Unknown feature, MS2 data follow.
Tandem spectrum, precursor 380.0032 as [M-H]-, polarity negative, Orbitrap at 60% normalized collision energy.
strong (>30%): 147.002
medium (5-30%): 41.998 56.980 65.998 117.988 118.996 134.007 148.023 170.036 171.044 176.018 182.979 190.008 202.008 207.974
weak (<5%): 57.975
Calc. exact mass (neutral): 381.0106
Formula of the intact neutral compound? C16H13Cl2N3O2S
Key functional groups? amide, alcohol, benzene ring, thiophene, pyrazole, aryl chloride
Top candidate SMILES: O=C(NCC(O)c1cccc(Cl)c1)c1cn[nH]c1-c1ccc(Cl)s1
